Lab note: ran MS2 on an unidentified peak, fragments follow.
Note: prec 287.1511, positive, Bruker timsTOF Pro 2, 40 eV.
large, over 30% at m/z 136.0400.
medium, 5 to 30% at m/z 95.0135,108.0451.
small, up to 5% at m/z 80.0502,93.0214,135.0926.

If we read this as [M+H]+, the neutral should be 287.1511 - 1.0073 = 286.1438 Da.
23 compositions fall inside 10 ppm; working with C15H18N4O2 (+3.0 ppm; RDBE 9).
MS2 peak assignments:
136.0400 C7H6NO2+, loss of C8H13N3
108.0451 C6H6NO+, loss of C9H13N3O
Possible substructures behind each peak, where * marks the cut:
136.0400 *C(=O)c1ccc(OC)nc1
108.0451 *c1ccc(OC)nc1
Correct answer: COc1ccc(C(=O)N2CCCC(c3ncc[nH]3)C2)cn1 with formula C15H18N4O2
